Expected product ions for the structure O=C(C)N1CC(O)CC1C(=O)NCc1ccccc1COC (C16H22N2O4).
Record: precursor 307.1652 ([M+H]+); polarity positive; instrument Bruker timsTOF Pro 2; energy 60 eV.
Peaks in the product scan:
BIG PEAKS (> 30 %) at m/z 68.0503 86.0604.
MID-SIZE PEAKS (5–30 %) at m/z 77.0383 79.0558 91.0533 93.0674 105.0701.
SMALL PEAKS (≤ 5 %) at m/z 93.0712 121.0627.
Ion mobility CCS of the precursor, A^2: 167.5
